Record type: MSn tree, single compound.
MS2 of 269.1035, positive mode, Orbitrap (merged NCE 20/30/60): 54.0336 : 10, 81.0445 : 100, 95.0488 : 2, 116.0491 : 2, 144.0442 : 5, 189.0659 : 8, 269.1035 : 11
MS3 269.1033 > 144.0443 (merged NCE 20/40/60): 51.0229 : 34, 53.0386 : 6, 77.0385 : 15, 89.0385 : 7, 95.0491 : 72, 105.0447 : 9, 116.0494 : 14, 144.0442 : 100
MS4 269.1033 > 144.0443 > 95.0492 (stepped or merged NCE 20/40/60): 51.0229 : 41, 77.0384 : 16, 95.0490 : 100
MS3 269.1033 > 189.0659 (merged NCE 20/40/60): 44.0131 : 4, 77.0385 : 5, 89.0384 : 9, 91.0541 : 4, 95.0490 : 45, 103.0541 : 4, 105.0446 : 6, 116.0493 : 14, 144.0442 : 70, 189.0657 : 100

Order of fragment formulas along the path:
C14H13N4O2+ -(C5H7N3O)-> C9H6NO+
C14H13N4O2+ -(C4H4N2)-> C10H9N2O2+
1. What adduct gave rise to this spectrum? [M+H]+
2. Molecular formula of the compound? C14H12N4O2
3. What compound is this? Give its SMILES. O=C(NCc1cnc[nH]1)c1cc(-c2ccccc2)no1
